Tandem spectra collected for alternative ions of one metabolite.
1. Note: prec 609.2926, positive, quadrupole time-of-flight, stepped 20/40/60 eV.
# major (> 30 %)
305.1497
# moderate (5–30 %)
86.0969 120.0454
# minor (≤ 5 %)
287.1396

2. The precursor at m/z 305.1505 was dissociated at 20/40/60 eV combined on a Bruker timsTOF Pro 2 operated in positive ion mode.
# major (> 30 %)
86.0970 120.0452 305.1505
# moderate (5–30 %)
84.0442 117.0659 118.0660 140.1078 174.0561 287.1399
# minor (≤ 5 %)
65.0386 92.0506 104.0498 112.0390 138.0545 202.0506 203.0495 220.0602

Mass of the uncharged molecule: 304.1427 from 609.2926 as [2M+H]+; 304.1432 from 305.1505 as [M+H]+.
1. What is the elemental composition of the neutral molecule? C16H20N2O4
2. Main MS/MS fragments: from the [2M+H]+ precursor, 305.1497 C16H21N2O4+; 287.1396 C16H19N2O3+; 120.0454 C7H6NO+; 86.0969 C5H12N+
3. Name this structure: 3-[1-(2-methylpropyl)-5-oxopyrrolidine-3-amido]benzoic acid
4. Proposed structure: CC(C)CN1CC(C(=O)Nc2cccc(C(=O)O)c2)CC1=O
